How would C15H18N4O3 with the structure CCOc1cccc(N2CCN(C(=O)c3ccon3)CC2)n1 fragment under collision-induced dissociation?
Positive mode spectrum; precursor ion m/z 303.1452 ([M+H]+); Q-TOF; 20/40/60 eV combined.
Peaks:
peak 94.0293 8; peak 96.0086 12; peak 123.0560 6; peak 135.0560 6; peak 137.0716 22; peak 139.0509 9; peak 163.0873 4; peak 206.0930 6; peak 232.0724 4; peak 275.1145 21; peak 303.1460 100
CCS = 168.2
